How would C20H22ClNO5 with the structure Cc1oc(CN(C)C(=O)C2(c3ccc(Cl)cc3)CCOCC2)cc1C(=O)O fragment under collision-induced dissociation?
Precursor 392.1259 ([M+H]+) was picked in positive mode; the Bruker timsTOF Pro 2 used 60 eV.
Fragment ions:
79.018 12 C5H3O+
93.034 10 C6H5O+
103.055 4 C8H7+
115.055 2 C9H7+
116.062 3 C9H8+
121.029 100 C7H5O2+
125.016 27 C7H6Cl+
129.071 6 C10H9+
130.078 17 C10H10+
137.016 20 C8H6Cl+
139.039 69 C7H7O3+
142.078 5 C11H10+
151.032 7 C9H8Cl+
165.047 14 C10H10Cl+
Collision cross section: 191.3
